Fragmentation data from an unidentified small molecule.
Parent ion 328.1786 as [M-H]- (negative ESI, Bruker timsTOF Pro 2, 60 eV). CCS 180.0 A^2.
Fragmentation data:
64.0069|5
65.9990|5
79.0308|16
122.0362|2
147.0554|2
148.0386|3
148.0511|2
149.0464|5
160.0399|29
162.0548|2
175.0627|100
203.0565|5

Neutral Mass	329.1852
Precursor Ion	C17H22N5O2-
Fragments	203.0565 C9H7N4O2-, 175.0627 C8H7N4O-, 149.0464 C6H5N4O-
Formula	C17H23N5O2
Rdbe	9
Groups	amide, pyrazole, pyrimidine
Smiles	Cn1ncc2c(=O)[nH]c(CCC(=O)N3CC(C4CCCC4)C3)nc21
